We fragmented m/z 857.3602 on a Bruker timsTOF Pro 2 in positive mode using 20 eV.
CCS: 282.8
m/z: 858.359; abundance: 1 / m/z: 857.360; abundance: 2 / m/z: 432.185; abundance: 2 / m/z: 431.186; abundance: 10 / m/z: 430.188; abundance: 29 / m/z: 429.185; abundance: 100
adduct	[2M+H]+
neutral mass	428.1770
formula	C23H28N2O4S
